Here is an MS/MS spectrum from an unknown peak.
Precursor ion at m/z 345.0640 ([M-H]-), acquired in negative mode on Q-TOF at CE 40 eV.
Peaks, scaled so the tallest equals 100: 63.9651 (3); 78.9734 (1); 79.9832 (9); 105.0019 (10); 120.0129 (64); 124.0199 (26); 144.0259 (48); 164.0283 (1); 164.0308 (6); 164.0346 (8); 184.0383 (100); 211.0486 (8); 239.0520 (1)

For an [M-H]- ion, the uncharged species has mass 345.0640 + 1.0073 = 346.0713 Da.
Filtering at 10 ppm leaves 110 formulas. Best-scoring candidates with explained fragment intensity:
C13H13F3N4O2S +0.4 ppm, 99%
C14H17F2N2O2PS -1.1 ppm, 99%
C8H17ClFN6O4P -2.5 ppm, 99%
Fragment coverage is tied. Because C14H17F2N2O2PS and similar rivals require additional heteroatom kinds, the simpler C13H13F3N4O2S is chosen (+0.4 ppm; RDBE 8).
MS2 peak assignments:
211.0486 C10H6F3N2-, loss of C3H6N2O2S
120.0129 C3H6NO2S-, loss of C10H6F3N3
105.0019 C3H5O2S-, loss of C10H7F3N4
The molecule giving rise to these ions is O=S(=O)(NCc1cn(-c2ccccc2C(F)(F)F)nn1)C1CC1 (C13H13F3N4O2S).
